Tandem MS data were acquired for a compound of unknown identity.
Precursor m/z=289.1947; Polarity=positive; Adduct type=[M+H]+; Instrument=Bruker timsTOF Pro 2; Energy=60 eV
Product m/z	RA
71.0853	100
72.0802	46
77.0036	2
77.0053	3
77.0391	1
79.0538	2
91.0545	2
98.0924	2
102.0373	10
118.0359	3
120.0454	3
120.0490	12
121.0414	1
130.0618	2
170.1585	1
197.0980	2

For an [M+H]+ ion, the uncharged species has mass 289.1947 - 1.0073 = 288.1874 Da.
Against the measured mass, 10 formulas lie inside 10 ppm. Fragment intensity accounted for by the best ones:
C12H22F2N6 +0.1 ppm, 87%
C14H28N2O2S +1.0 ppm, 92%
C9H23F3N6O -3.9 ppm, 76%
C14H25FN2O3 +8.7 ppm, 84%
C12H22F2N6 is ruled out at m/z 102.0373, a fragment that C14H28N2O2S explains as C4H8NS+.
Result: C14H28N2O2S explains the most MS/MS signal at +1.0 ppm, RDBE 2.
Explained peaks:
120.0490 C4H10NOS+, loss of C10H19NO
102.0373 C4H8NS+, loss of C10H21NO2
77.0053 C2H5OS+, loss of C12H24N2O
72.0802 C4H10N+, loss of C10H19NO2S
71.0853 C5H11+, loss of C9H18N2O2S
Rough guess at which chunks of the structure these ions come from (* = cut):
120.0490 *N1CCS(=O)CC1
72.0802 *NCC(*)(C)C
71.0853 *C(C)(C)CC
So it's CCC(C)(C)C(=O)NCC(C)(C)N1CCS(=O)CC1, which fits C14H28N2O2S.
